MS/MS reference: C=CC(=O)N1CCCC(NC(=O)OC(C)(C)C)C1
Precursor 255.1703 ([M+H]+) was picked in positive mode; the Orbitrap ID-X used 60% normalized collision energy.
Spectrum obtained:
55.0176 186 C3H3O+
56.0492 34 C3H6N+
84.0440 36 C4H6NO+
84.0804 999 C5H10N+
138.0909 291 C8H12NO+
